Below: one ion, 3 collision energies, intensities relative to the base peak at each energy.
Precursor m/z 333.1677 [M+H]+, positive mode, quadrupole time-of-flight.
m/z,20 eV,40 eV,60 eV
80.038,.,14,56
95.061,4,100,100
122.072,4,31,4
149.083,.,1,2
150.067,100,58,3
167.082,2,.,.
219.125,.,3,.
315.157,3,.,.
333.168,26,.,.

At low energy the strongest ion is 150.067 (C7H8N3O+), but at high energy 95.061 (C5H7N2+) outgrows it.
MS2 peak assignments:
150.067 C7H8N3O+, 122.072 C6H8N3+, 95.061 C5H7N2+, 80.038 C4H4N2+
Molecular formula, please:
C15H20N6O3
Please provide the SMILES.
CN(C)c1cnc(C(=O)NC2COCC2Oc2cnn(C)c2)cn1
